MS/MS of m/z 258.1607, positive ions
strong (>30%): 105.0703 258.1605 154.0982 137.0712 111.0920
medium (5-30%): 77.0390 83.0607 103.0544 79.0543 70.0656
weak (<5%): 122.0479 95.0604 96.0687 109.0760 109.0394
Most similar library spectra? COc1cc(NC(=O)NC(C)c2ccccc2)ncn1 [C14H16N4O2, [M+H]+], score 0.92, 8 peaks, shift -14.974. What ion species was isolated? [M+H]+. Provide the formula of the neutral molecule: C15H19N3O. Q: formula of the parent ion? C15H20N3O+. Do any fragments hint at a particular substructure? 77.0390 = phenyl. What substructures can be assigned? amide, benzene ring, pyrazole. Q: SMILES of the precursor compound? CCc1c(C(=O)NC(C)c2ccccc2)cnn1C. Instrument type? Bruker timsTOF Pro 2. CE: 20/40/60 eV combined. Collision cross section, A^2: 168.0.
